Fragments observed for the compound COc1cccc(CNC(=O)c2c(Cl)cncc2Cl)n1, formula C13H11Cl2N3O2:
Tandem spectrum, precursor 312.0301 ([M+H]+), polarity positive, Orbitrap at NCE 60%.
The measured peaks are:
m/z	intensità	assegnazione
53.038	409
65.038	244
67.054	202
77.038	64	C6H5+
79.041	292	C5H5N+
79.054	638
81.033	70
92.049	328	C6H6N+
93.057	91	C6H7N+
94.065	537	C6H8N+
95.049	827
96.044	96	C5H6NO+
105.044	136	C6H5N2+
107.036	279
109.979	151	C5HClN+
118.945	101
122.060	72	C7H8NO+
140.070	1000
145.956	624	C5H2Cl2N+
173.951	663	C6H2Cl2NO+
